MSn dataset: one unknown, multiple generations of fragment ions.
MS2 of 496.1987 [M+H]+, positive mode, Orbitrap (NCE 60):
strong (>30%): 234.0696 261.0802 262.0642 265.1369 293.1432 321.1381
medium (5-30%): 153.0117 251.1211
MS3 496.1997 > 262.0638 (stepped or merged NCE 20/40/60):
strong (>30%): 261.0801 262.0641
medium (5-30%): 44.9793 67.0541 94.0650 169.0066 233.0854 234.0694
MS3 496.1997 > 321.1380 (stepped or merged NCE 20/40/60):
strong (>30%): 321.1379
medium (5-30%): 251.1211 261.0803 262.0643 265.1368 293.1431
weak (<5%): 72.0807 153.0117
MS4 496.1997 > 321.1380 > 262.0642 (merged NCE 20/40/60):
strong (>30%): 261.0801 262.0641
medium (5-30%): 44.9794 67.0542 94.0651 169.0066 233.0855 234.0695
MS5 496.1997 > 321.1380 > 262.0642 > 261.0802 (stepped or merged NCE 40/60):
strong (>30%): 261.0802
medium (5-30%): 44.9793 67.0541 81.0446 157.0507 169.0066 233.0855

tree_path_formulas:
C23H29F3N5O2S+ -(C11H17F3N2)-> C12H12N3O2S+
C23H29F3N5O2S+ -(C8H8F3N)-> C15H21N4O2S+ -(C3H9N)-> C12H12N3O2S+
FORMULA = C23H28F3N5O2S
SMILES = CCCNC(=O)C1CCCN(c2ccc(SCC(=O)NCc3ccc(C(F)(F)F)cc3)nn2)C1
